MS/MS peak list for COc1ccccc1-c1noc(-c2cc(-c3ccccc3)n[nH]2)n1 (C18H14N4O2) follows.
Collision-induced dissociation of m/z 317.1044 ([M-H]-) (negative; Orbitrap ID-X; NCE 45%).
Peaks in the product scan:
strong (>30%): 132.0320 [C7H4N2O-] 168.0558 184.0506
medium (5-30%): 147.0556 [C8H7N2O-] 274.0849 317.1039 [C18H13N4O2-]
